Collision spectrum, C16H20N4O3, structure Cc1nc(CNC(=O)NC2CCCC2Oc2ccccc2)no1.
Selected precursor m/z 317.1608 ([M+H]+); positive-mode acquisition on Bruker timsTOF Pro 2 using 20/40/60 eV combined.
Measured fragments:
strong (>30%): 84.0808 [C5H10N+] 114.0666 [C4H8N3O+]
medium (5-30%): 67.0545 [C5H7+] 95.0494 [C6H7O+] 178.1230 [C11H16NO+]
weak (<5%): 77.0386 [C6H5+] 107.0495 [C7H7O+] 110.0600 [C6H8NO+] 204.1028 [C12H14NO2+]
